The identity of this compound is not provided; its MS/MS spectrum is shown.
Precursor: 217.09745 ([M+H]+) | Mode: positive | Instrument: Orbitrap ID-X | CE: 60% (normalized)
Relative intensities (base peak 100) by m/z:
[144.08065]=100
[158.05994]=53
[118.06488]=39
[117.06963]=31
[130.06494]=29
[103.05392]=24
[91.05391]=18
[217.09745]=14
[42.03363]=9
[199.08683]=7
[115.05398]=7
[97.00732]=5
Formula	C12H12N2O2
Smiles	Cc1cccc(-c2nc(C(=O)O)c(C)[nH]2)c1
Name	5-methyl-2-(3-methylphenyl)-1H-imidazole-4-carboxylic acid
